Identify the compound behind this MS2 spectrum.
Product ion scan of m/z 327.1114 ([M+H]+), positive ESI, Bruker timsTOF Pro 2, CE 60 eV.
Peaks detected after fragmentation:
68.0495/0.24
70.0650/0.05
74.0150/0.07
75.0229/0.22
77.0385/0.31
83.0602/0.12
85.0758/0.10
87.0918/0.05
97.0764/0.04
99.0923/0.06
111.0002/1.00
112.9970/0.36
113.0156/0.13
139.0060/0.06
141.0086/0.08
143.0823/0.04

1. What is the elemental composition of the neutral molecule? C15H19ClN2O4
2. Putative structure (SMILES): c1cc(OCC(=O)N2CCN(C(=O)OCC)CC2)ccc1Cl
